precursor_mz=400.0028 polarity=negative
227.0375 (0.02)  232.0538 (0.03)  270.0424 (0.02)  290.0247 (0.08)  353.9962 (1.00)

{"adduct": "[M+HCOO]-", "formula": "C12H15Cl2NO5S", "class": "Benzenesulfonyl compounds", "name": "thiamphenicol", "smiles": "CS(=O)(=O)c1ccc(C(O)C(CO)NC(=O)C(Cl)Cl)cc1", "instrument": "Orbitrap ID-X", "collision_energy": "15% (normalized)"}
